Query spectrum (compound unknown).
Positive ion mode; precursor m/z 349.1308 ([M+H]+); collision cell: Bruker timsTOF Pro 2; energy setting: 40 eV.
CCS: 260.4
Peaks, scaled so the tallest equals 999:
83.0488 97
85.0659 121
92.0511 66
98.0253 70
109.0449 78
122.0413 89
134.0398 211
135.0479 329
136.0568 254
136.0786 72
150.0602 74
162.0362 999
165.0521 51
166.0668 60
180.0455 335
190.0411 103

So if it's [M+H]+, the molecule itself is 349.1308 - 1.0073 = 348.1235 Da.
Against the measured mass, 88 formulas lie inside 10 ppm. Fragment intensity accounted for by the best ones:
C16H17FN4O4 +0.4 ppm, 100%
C13H18F2N4O5 -2.9 ppm, 97%
C10H21N8O2PS -3.0 ppm, 100%
C10H18FN8O3P +3.4 ppm, 97%
Tie-break: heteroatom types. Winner C16H17FN4O4 (+0.4 ppm, RDBE 10); runner-up C10H21N8O2PS needs more element kinds.
Here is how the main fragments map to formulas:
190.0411 C9H5FN3O+, loss of C7H13NO3
109.0449 C7H6F+, loss of C9H12N4O4; fluorobenzyl
85.0659 C5H9O+, loss of C11H9FN4O3
83.0488 C5H7O+, loss of C11H11FN4O3
The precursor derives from 2-{1-[1-(4-fluorophenyl)-1H-1,2,3-triazol-4-yl]-N-(oxan-4-yl)formamido}acetic acid (C16H17FN4O4), SMILES O=C(O)CN(C(=O)c1cn(-c2ccc(F)cc2)nn1)C1CCOCC1.
